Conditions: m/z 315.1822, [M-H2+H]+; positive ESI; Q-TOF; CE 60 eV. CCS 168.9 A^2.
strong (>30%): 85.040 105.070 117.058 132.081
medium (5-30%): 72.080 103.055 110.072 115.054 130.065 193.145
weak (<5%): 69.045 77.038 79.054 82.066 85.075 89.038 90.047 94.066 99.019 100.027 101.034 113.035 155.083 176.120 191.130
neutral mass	316.1899
candidate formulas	C12H27F3N4S (-0.9 ppm), C17H24N4O2 (+2.0 ppm), C15H29N2O3P (-3.2 ppm); 18 CHNOPSFCl formulas within 10 ppm
formula	C17H24N4O2
groups	amide, tertiary amine, urea, benzene ring
smiles	CC(C)(CNC(=O)C1CNC(=O)N1)N1CCc2ccccc2C1
